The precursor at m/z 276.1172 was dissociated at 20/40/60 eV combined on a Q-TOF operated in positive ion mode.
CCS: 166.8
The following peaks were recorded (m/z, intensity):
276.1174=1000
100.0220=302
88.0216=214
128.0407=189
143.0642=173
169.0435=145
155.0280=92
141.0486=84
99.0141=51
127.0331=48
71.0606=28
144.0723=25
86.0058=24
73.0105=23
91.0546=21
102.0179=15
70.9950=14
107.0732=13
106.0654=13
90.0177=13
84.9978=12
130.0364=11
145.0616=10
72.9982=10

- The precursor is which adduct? [M+H]+
- Neutral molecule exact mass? 275.1092
- Precursor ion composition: C14H18N3OS+
- Fragmentation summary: 169.0435 C7H9N2OS+; 155.0280 C6H7N2OS+; 143.0642 C6H11N2S+; 128.0407 C5H8N2S+; 100.0220 C4H6NS+
- Annotate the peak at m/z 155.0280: C6H7N2OS+
- Loss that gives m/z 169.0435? C7H9N
- Chemical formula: C14H17N3OS
- Calc. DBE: 8
- What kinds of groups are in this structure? amide; aniline nitrogen; benzene ring; thiazole
- Translate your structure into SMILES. Cc1cccc(NC(=O)c2sc(N(C)C)nc2C)c1
